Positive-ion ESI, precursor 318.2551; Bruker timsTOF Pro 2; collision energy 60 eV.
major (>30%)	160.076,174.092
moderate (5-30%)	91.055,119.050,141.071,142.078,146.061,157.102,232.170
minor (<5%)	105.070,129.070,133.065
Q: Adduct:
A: [M+H]+
Q: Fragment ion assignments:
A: 232.170 C15H22NO+, 174.092 C11H12NO+, 160.076 C10H10NO+, 146.061 C9H8NO+, 142.078 C11H10+, 141.071 C11H9+, 119.050 C8H7O+, 91.055 C7H7+
Q: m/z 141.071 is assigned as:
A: C11H9+
Q: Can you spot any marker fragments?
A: 91.055 = benzyl/tropylium
Q: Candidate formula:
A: C19H31N3O
Q: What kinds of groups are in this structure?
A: amide; secondary amine; tertiary amine; benzene ring; piperazine
Q: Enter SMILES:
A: CC(C)(C)Cc1ccccc1C(=O)N(C)CCN1CCNCC1
